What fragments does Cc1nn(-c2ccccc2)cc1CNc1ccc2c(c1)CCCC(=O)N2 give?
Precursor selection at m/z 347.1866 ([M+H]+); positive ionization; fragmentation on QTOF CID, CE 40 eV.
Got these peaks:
69.0573 6 C4H7N+
104.0491 3 C7H6N+
115.0543 3 C9H7+
130.0653 22 C9H8N+
142.0656 2 C10H8N+
143.0727 4 C10H9N+
144.0813 30 C10H10N+
154.0653 3 C11H8N+
156.0692 3 C10H8N2+
159.0922 9 C10H11N2+
170.0843 2 C11H10N2+
171.0923 100 C11H11N2+
189.1026 16 C11H13N2O+
347.1845 3 C21H23N4O+
Ion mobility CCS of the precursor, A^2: 195.0
